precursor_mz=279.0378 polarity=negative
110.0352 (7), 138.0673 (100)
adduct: [M-H]-
neutral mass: 280.0453
candidate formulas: C11H12N4OS2 (-0.6 ppm), C12H18Cl2OS (-1.7 ppm), C6H14ClFN2O7 (-8.1 ppm); 53 CHNOPSFCl formulas within 10 ppm
formula: C11H12N4OS2
smiles: O=C(Nc1nc(-c2cccs2)ns1)C1CCCN1
instrument: Bruker timsTOF Pro 2
collision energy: 40 eV
ccs: 175.1
